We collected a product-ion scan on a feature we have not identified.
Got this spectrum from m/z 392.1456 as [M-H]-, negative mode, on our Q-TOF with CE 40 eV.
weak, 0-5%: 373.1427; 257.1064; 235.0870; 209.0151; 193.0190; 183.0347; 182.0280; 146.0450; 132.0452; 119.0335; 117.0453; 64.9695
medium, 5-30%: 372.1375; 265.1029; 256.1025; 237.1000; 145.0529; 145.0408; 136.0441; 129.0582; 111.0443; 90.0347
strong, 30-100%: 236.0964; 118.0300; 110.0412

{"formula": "C19H24FN3O3S", "smiles": "CCN(CC)S(=O)(=O)c1cc(NCC(=O)Nc2ccccc2F)ccc1C"}
